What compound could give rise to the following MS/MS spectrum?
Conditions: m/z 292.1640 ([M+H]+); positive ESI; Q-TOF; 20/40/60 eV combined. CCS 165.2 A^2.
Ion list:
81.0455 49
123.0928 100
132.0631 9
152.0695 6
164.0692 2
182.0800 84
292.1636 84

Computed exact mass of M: 291.1558. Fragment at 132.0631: C6H8F2N+. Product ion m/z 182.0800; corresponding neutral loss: C6H10N2. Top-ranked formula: C13H20F3N3O. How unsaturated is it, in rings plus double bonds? 4. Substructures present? alcohol; tertiary amine; piperidine; imidazole; trifluoromethyl. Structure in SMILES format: CC(C)n1ccnc1CN1CCC(O)(C(F)(F)F)CC1. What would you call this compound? 1-{[1-(propan-2-yl)-1H-imidazol-2-yl]methyl}-4-(trifluoromethyl)piperidin-4-ol.
